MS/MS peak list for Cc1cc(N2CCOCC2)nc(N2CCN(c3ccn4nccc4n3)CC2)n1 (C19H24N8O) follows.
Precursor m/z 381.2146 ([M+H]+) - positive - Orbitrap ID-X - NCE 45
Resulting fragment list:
381.215  21.6, 247.156  8.7, 221.140  100.0, 187.098  9.9, 161.082  52.7
